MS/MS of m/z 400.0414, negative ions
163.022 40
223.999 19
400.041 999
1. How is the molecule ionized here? [M-H]-
2. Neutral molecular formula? C20H16ClNO4S
3. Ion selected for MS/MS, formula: C20H15ClNO4S-
4. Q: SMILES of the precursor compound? c1(NS(=O)(=O)c2ccc(-c3ccc(Cl)cc3)cc2)ccc(C(=O)OC)cc1
5. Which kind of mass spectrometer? Orbitrap ID-X
6. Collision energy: NCE 20%
